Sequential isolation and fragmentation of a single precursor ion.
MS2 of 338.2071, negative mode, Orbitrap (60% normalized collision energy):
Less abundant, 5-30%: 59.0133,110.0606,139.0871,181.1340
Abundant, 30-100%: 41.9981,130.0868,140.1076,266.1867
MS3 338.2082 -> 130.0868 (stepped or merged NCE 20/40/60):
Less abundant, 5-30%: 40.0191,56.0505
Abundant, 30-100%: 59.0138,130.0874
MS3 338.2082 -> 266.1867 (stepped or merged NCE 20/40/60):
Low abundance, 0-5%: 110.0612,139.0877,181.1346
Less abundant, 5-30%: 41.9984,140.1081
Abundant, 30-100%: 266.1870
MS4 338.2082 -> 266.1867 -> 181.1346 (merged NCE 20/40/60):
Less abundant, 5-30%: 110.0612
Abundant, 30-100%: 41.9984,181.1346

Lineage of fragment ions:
C17H28N3O4- -(C11H16N2O2)-> C6H12NO2-
C17H28N3O4- -(C3H4O2)-> C14H24N3O2- -(C4H7NO)-> C10H17N2O-
Question: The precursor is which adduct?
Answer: [M-H]-
Question: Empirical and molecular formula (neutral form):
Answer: C17H29N3O4
Question: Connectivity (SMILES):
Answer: C1CCC(C(=O)N(CCC(=O)O)C(C)C)CN1C(=O)N1CCCC1
